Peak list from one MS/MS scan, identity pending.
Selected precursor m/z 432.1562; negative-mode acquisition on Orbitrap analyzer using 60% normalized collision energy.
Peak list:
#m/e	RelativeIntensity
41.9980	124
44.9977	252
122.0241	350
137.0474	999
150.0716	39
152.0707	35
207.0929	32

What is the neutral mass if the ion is [M+HCOO]-? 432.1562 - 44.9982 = 387.1580 Da.
Mass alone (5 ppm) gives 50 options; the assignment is C20H22FN3O4, error -3.7 ppm, RDBE 11.
Fragment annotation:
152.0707 C8H10NO2-, loss of C13H13FN2O4
150.0716 C9H9FN-, loss of C12H14N2O6
137.0474 C7H7NO2-, loss of C14H16FN2O4
122.0241 C6H4NO2-, loss of C15H19FN2O4
41.9980 CNO-, loss of C20H23FN2O5; cyanate
The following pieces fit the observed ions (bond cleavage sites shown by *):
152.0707 *Nc1cccc(OC)c1OC
The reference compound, COc1cccc(NC(=O)NCC2CC(=O)N(c3ccc(F)cc3)C2)c1OC, has the formula C20H22FN3O4.
